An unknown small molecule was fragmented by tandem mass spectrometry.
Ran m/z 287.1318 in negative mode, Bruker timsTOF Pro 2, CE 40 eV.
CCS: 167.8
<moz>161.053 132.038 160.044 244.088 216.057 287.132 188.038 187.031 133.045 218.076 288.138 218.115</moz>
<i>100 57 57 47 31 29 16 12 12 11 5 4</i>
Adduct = [M-H]-
Neutral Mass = 288.1386
Precursor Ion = C15H16FN4O-
Fragments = 244.088 C13H11FN3O-; 187.031 C10H4FN2O-; 161.053 C9H6FN2-; 160.044 C9H5FN2-
Formula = C15H17FN4O
Rdbe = 9
Groups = amide, secondary amine, benzene ring, pyrrolidine, pyrazole, aryl fluoride
Smiles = CN(C(=O)c1c[nH]nc1-c1ccc(F)cc1)C1CCNC1
